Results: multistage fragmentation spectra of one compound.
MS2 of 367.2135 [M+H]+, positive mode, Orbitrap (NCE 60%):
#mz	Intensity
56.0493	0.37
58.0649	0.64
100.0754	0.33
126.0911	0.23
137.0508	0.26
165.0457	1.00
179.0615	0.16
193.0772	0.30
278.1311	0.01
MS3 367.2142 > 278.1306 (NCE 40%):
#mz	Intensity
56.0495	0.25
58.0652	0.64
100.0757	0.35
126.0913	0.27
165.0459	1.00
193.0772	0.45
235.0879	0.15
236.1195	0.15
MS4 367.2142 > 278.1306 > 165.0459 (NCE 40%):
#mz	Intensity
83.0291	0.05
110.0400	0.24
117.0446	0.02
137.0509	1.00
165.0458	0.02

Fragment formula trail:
C18H28FN4O3+ -(C4H11NO)-> C14H17FN3O2+ -(C6H11NO)-> C8H6FN2O+
1. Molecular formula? C18H27FN4O3
2. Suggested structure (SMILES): CC(=O)N1CCCN(c2ccc(F)cc2NC(=O)NC(C)(C)CO)CC1
